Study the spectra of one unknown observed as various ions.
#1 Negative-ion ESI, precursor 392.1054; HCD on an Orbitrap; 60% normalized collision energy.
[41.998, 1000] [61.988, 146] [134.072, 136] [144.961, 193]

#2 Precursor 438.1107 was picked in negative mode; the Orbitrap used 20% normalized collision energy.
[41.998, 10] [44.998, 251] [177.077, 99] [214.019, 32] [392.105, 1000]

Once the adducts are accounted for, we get 393.1127 from 392.1054 as [M-H]-, 393.1125 from 438.1107 as [M+HCOO]-.
Q: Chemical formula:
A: C18H21Cl2N5O
Q: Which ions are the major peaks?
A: from the [M-H]- precursor, 134.072 C7H8N3-, 41.998 CNO-
Q: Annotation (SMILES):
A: Cc1nc2n(n1)CC(NC(=O)N1CCCC1c1ccc(Cl)c(Cl)c1)CC2
Q: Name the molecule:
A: 2-(3,4-dichlorophenyl)-N-{2-methyl-5H,6H,7H,8H-[1,2,4]triazolo[1,5-a]pyridin-6-yl}pyrrolidine-1-carboxamide
